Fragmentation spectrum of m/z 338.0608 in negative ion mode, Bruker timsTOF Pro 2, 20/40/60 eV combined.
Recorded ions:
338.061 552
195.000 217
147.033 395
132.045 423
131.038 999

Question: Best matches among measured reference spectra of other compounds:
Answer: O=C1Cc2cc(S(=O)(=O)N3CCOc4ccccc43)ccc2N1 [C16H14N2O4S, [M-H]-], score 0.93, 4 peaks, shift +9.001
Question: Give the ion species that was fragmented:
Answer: [M-H]-
Question: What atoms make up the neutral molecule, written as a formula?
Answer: C17H13N3O3S
Question: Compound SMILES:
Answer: O=C1Cc2cc(S(=O)(=O)Nc3cccc4cccnc34)ccc2N1
